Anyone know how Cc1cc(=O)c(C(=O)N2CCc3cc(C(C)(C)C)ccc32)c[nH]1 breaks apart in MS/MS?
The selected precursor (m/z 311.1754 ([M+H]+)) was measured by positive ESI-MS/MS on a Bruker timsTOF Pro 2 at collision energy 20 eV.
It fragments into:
ions = {136.0398: (0.33, "C7H6NO2+"), 176.1440: (0.73, "C12H18N+"), 254.1180: 0.02, 255.1135: (0.06, "C15H15N2O2+"), 311.1760: (1.00, "C19H23N2O2+")}
